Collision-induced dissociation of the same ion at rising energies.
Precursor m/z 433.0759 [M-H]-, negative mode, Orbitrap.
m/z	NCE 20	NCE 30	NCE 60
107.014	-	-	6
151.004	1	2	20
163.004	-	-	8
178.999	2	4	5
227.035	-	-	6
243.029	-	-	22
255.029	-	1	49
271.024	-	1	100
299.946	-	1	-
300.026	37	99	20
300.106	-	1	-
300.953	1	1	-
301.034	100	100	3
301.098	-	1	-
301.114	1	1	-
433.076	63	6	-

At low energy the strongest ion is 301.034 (C15H9O7-), but at high energy 271.024 (C14H7O6-) outgrows it.
Top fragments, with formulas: 301.034 C15H9O7-, 300.026 C15H8O7-, 271.024 C14H7O6-, 255.029 C14H7O5-, 151.004 C7H3O4-
Formula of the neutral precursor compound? C20H18O11
Identify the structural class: Flavonoid glycosides
Metabolite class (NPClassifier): Shikimates and Phenylpropanoids > Flavonoids
Identity: Avicularin
Top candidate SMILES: O=c1c(OC2OC(CO)C(O)C2O)c(-c2ccc(O)c(O)c2)oc2cc(O)cc(O)c12
Documented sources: Psidium guajava, Polygonum aviculare and others
